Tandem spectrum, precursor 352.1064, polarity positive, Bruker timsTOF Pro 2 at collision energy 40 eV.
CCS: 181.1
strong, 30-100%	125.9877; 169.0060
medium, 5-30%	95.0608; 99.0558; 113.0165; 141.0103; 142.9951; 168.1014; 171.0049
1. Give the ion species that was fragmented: [M+H]+
2. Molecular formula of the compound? C16H18ClN3O4
3. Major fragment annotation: 169.0060 C8H6ClO2+; 141.0103 C7H6ClO+; 113.0165 C6H6Cl+
4. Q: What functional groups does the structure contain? amide; methoxy; benzene ring; pyrazole; aryl chloride
5. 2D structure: c1(OC)cc(C(=O)NC2COCC2Oc2cnn(C)c2)ccc1Cl
